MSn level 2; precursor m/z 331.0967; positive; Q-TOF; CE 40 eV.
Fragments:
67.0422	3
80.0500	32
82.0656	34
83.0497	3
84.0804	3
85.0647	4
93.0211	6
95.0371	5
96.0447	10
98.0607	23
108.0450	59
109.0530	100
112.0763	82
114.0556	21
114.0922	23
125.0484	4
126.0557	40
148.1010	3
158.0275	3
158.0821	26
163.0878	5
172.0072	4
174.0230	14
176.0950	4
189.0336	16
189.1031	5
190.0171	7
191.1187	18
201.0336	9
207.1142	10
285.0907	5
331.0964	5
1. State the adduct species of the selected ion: [M+H]+
2. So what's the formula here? C13H18N2O6S
3. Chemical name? 2-(methoxymethyl)-1-[(5-methoxypyridin-3-yl)sulfonyl]pyrrolidine-2-carboxylic acid
4. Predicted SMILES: COCC1(C(=O)O)CCCN1S(=O)(=O)c1cncc(OC)c1
